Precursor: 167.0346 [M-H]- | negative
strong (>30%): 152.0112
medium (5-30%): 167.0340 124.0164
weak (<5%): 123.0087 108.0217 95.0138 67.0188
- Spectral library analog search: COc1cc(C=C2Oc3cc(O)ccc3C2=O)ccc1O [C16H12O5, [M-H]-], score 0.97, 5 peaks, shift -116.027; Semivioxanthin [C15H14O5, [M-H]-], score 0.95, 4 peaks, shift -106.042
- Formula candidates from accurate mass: C6H10F2OS (-1.0 ppm), C8H8O4 (-2.3 ppm)
- Molecular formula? C8H8O4
- Peak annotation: 152.0112 C7H4O4-, 124.0164 C6H4O3-
- Losses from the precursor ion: CH3 (a methyl radical) to 152.0112
- Double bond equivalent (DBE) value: 5
- Class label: Benzenoids / Phenols
- Any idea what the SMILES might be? COc1cc(C=O)cc(O)c1O
- Proposed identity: 3,4-Dihydroxy-5-methoxybenzaldehyde
- Which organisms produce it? Pluchea indica
- Which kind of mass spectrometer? Orbitrap ID-X, MSn scans merged into one pseudo-MS2
- Energy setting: merged NCE 20/30/40/60
